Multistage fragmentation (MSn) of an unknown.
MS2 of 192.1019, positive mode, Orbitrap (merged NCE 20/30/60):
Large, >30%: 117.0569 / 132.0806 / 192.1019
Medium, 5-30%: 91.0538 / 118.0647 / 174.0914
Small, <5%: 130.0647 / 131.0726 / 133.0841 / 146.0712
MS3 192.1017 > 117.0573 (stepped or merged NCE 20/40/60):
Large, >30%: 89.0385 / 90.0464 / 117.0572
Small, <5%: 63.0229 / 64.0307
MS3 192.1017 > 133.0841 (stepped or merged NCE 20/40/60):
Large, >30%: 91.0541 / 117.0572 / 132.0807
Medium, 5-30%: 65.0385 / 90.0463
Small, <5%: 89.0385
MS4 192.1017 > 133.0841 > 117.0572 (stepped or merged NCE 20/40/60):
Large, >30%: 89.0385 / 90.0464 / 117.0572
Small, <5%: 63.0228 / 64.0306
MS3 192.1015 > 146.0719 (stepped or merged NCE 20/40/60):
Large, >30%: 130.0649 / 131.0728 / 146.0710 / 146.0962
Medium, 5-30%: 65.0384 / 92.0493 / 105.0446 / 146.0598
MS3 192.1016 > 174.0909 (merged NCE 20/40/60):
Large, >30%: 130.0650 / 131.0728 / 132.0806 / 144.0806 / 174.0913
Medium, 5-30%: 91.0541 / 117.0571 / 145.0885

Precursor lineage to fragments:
C11H14NO2+ -(C3H7O2)-> C8H7N+
C11H14NO2+ -(CH4NO)-> C10H10O+
C11H14NO2+ -(H2O)-> C11H12NO+
ADDUCT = [M+H]+
FORMULA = C11H13NO2
SMILES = CN1CC(CC(=O)O)c2ccccc21
NAME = 2-(1-methyl-2,3-dihydro-1H-indol-3-yl)acetic acid
